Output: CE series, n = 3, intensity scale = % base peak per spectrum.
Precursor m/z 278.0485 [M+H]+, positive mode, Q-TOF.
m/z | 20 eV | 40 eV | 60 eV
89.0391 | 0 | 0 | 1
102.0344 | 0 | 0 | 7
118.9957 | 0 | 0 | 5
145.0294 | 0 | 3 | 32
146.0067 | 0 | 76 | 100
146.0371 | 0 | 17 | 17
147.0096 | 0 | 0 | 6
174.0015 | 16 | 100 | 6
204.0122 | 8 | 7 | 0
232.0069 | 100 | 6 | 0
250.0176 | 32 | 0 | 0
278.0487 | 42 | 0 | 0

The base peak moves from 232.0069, C11H6NO3S+, at the lowest energy to 146.0067, C8H4NS+, at the highest.
What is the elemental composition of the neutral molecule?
C13H11NO4S
Give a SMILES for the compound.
CCOC(=O)c1nc(-c2ccc3c(c2)OCO3)cs1
